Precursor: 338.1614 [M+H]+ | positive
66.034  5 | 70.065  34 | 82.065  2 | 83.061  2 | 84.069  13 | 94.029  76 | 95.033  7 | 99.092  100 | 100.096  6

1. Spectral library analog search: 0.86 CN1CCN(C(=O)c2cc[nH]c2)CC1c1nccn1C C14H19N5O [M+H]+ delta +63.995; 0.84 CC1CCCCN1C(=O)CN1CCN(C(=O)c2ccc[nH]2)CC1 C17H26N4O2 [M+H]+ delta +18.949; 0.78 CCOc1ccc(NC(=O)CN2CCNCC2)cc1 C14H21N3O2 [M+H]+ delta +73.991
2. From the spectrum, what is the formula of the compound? C18H19N5O2
3. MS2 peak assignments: 99.092 C5H11N2+; 94.029 C5H4NO+; 84.069 C4H8N2+; 70.065 C4H8N+; 66.034 C4H4N+
4. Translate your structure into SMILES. O=C(c1ccc[nH]1)N1CCN(Cc2nc(-c3ccccc3)no2)CC1
5. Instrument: Bruker timsTOF Pro 2
6. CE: 60 eV
7. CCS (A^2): 188.0
